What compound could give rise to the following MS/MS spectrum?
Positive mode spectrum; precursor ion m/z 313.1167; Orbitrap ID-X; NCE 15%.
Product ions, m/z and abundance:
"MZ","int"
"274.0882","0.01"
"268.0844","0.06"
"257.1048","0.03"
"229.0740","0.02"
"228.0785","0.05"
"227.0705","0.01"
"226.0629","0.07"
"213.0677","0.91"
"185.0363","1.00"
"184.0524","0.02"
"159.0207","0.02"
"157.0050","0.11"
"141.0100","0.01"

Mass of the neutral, [M+H]+ basis: 313.1167 - 1.0073 = 312.1094 Da
Of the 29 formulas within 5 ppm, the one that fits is C12H17ClN6O2 (-2.3 ppm, RDBE 7).
Assign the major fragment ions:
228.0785 C11H15ClNO2+, loss of CH3N5
226.0629 C11H13ClNO2+, loss of CH5N5
213.0677 C11H14ClO2+, loss of CH4N6
185.0363 C9H10ClO2+, loss of C3H8N6
Explained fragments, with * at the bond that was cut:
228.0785 *NCc1cc(Cl)c(OCC)c(OCC)c1
226.0629 *NCc1cc(Cl)c(OCC)c(OCC)c1
213.0677 *Cc1cc(Cl)c(OCC)c(OCC)c1
The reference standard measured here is N~1~-(3-chloro-4,5-diethoxybenzyl)-1H-tetrazole-1,5-diamine, C12H17ClN6O2, CCOc1cc(CNn2nnnc2N)cc(Cl)c1OCC.
